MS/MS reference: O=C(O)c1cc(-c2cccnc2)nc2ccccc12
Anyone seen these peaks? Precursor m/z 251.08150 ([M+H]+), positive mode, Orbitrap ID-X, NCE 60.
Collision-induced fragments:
-----
m/z: 116.04906 Int.: 29
m/z: 128.04904 Int.: 100 = C9H6N+
m/z: 146.05962 Int.: 29 = C9H8NO+
m/z: 180.08043 Int.: 77
m/z: 205.07573 Int.: 71 = C14H9N2+
m/z: 206.08357 Int.: 36 = C14H10N2+
m/z: 207.09132 Int.: 36 = C14H11N2+
m/z: 251.08107 Int.: 36 = C15H11N2O2+
-----
